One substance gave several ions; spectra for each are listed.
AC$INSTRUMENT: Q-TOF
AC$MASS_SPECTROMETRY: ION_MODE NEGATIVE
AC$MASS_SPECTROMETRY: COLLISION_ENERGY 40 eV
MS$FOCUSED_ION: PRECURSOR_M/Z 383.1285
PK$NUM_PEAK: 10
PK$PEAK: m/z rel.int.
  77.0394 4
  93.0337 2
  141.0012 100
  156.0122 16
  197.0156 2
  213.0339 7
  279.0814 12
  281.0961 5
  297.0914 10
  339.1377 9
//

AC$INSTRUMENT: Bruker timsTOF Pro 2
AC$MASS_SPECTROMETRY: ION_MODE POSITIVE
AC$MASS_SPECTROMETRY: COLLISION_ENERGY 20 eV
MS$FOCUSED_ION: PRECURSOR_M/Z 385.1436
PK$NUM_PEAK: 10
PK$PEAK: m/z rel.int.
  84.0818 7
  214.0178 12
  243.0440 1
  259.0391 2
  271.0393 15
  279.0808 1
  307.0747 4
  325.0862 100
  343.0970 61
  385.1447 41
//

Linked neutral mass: 384.1358 from 383.1285 as [M-H]-, 384.1363 from 385.1436 as [M+H]+
Formula	C17H24N2O6S
Fragments	from the [M-H]- precursor, 339.1377 C16H23N2O4S-; 297.0914 C13H17N2O4S-; 279.0814 C13H15N2O3S-; 156.0122 C6H6NO2S-; 141.0012 C6H5O2S-
Smiles	CC(C)OC1CCN(C(=O)CNS(=O)(=O)c2ccc(C(=O)O)cc2)CC1
Name	4-({2-oxo-2-[4-(propan-2-yloxy)piperidin-1-yl]ethyl}sulfamoyl)benzoic acid
